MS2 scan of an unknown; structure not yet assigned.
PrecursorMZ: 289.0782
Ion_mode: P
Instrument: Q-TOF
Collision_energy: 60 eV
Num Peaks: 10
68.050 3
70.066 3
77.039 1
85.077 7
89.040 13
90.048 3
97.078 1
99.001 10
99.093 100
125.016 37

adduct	[M+H]+
formula	C12H17ClN2O2S
smiles	Cc1cccc(S(=O)(=O)N2CCCNCC2)c1Cl
